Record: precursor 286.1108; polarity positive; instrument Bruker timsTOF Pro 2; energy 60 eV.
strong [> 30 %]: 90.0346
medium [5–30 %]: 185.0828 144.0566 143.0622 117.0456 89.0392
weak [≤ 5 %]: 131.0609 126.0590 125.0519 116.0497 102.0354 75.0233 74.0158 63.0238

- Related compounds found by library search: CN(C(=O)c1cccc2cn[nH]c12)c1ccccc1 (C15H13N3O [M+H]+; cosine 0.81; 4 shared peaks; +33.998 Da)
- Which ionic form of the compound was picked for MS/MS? [M+H]+
- Deduce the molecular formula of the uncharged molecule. C14H12FN5O
- Write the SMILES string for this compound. Cc1nc(C)c(F)c(Oc2ccc(-n3cncn3)cc2)n1
